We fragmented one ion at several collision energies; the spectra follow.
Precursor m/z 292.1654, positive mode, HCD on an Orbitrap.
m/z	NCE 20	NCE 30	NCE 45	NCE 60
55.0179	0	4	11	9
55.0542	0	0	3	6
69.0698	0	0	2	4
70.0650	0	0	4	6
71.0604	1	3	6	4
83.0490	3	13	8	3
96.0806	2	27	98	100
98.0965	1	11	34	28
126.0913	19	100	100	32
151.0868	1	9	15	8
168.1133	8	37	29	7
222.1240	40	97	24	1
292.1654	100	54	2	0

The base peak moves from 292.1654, C15H22N3O3+, at the lowest energy to 96.0806, C6H10N+, at the highest.
State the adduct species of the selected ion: [M+H]+
Which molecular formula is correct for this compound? C15H21N3O3
What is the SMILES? C1CC2COC(c3noc(C4CC45CCOC5)n3)CN2C1
So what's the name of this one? 3-{hexahydro-1H-pyrrolo[2,1-c][1,4]oxazin-3-yl}-5-{5-oxaspiro[2.4]heptan-1-yl}-1,2,4-oxadiazole
